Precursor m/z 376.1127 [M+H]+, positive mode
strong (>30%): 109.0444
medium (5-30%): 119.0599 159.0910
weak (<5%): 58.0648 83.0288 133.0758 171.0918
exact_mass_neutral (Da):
375.1053
Empirical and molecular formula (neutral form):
C18H18FN3O3S
Formula, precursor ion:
C18H19FN3O3S+
Give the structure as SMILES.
O=C(CN1c2ccccc2N(C2CC2)S1(=O)=O)NCc1ccc(F)cc1
Instrument:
Orbitrap ID-X
Collision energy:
NCE 60%
